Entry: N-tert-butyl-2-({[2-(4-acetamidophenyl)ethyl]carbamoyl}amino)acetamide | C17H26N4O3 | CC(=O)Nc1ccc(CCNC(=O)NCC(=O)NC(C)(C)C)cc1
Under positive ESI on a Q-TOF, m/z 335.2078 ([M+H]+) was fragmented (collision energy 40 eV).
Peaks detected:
75.0565:546 101.0364:85 120.0817:999 121.0656:61 131.1188:557 144.0810:21 162.0921:717 205.0976:882
CCS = 173.8
